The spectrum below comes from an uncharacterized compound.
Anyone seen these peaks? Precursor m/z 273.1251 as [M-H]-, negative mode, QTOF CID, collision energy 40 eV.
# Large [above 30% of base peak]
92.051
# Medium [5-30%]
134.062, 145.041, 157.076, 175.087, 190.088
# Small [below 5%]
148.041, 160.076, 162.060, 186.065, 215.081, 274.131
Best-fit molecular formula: C15H18N2O3. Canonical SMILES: C1CCC(C(=O)Nc2ccccc2C(=O)NC2CC2)O1. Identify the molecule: N-[2-(cyclopropylcarbamoyl)phenyl]oxolane-2-carboxamide.
